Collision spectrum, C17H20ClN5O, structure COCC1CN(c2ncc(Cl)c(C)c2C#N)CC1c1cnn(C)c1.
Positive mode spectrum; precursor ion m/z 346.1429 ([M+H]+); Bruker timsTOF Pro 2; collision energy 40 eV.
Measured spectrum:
high: 180.033 [C8H7ClN3+] | mid: 94.066 [C6H8N+],95.061 [C5H7N2+],121.077 [C7H9N2+],135.092 [C8H11N2+],147.092 [C9H11N2+],153.022 [C7H6ClN2+],167.118 [C9H15N2O+],232.063 [C12H11ClN3+],272.070 [C13H11ClN5+],273.078 | low: 85.065 [C5H9O+],106.066 [C7H8N+],132.068 [C8H8N2+],133.076 [C8H9N2+],151.006 [C7H4ClN2+],206.049 [C10H9ClN3+]
Ion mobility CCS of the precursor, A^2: 185.3
